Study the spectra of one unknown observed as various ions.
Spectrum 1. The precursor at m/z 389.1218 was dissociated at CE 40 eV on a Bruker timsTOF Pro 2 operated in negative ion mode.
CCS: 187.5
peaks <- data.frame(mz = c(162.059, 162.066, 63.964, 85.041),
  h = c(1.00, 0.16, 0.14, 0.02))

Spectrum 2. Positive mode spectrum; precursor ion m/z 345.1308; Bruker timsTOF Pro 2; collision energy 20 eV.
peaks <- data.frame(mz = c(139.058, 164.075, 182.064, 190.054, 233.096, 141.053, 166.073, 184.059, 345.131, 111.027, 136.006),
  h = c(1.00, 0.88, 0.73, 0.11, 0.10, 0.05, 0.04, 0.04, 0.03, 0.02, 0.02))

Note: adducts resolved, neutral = 344.1236 from 389.1218 as [M+HCOO]-, 344.1235 from 345.1308 as [M+H]+.
{"formula": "C15H24N2O3S2", "fragments": "from the [M+H]+ precursor, 233.096 C9H17N2O3S+, 190.054 C7H12NO3S+, 182.064 C9H12NOS+, 164.075 C6H14NO2S+, 139.058 C8H11S+", "smiles": "Cc1ccc(CC(C)NC(=O)N2CCS(=O)(=O)C(C)C2C)s1", "name": "2,3-dimethyl-N-[1-(5-methylthiophen-2-yl)propan-2-yl]-1,1-dioxo-1lambda6-thiomorpholine-4-carboxamide"}
